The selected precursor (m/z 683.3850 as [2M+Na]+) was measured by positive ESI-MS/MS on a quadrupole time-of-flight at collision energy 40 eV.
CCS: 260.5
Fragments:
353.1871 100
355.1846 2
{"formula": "C16H30N2O3S", "fragments": "353.1871 C16H30N2NaO3S+"}
